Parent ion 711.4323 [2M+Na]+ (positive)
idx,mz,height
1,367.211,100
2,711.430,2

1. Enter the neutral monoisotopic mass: 344.2212
2. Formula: C19H28N4O2
3. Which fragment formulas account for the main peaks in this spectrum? 367.211 C19H28N4NaO2+
4. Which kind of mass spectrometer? Bruker timsTOF Pro 2
5. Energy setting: stepped 20/40/60 eV
6. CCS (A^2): 267.0
